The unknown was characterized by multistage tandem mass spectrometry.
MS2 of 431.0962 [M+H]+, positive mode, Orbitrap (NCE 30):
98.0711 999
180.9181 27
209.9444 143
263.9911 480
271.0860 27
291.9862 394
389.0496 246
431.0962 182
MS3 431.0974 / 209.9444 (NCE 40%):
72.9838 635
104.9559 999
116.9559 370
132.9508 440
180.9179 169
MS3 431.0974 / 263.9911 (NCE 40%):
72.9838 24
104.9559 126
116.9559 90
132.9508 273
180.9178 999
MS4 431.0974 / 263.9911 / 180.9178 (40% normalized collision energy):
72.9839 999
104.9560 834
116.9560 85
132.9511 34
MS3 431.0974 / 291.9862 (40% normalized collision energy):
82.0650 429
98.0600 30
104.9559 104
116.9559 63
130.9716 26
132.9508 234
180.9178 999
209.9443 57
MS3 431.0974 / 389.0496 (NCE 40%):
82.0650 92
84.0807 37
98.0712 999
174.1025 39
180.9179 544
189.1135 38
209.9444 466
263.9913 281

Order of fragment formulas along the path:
C17H24ClN4O3S2+, minus C12H19N3O gives C5H5ClNO2S2+
C17H24ClN4O3S2+, minus C8H13N3O gives C9H11ClNO2S2+, minus C5H9N gives C4H2ClO2S2+
C17H24ClN4O3S2+, minus C7H13N3 gives C10H11ClNO3S2+
C17H24ClN4O3S2+, minus C3H6 gives C14H18ClN4O3S2+
State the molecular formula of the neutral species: C17H23ClN4O3S2
Give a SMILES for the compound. S(=O)(=O)(c1ccc(Cl)s1)N1CCC(C(=O)Nc2cc(C)nn2C(C)C)CC1
